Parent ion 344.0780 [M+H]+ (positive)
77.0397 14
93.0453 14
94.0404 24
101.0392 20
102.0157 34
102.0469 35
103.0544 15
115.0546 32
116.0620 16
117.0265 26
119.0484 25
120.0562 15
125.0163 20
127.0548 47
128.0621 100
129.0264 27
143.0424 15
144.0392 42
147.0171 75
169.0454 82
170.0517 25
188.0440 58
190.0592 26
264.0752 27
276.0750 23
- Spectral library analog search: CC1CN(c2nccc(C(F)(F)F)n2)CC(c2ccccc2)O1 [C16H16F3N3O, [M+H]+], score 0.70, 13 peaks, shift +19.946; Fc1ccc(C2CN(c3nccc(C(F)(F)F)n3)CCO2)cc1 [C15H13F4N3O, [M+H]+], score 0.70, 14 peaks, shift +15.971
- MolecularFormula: C15H13ClF3N3O
- Structural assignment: FC(F)(F)c1ccnc(N2CCOC(c3cccc(Cl)c3)C2)n1
- Which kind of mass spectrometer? Bruker timsTOF Pro 2
- CE: 60 eV
- CCS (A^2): 174.8
